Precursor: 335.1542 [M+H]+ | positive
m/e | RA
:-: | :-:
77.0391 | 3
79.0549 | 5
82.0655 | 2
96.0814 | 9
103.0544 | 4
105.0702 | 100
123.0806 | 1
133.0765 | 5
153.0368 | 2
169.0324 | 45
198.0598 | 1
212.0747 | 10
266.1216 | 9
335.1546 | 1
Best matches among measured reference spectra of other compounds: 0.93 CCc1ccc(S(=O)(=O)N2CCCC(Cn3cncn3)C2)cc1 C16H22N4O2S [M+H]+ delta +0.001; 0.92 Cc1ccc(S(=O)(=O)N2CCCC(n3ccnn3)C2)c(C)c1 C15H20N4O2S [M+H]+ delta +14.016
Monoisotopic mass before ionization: 334.1463
From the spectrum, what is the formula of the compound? C16H22N4O2S
Can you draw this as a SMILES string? c1cc(S(=O)(=O)N2CCCC(Cn3cncn3)C2)cc(C)c1C
MS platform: Bruker timsTOF Pro 2
Which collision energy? 40 eV
Collision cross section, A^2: 178.6
